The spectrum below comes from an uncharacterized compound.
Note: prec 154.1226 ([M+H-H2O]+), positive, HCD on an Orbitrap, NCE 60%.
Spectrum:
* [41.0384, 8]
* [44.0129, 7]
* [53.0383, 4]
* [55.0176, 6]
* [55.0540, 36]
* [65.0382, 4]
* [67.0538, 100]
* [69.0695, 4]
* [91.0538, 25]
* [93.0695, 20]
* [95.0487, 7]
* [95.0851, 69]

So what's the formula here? C9H17NO2. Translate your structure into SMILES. NC1CCCCC1CCC(=O)O. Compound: 3-(2-aminocyclohexyl)propanoic acid.
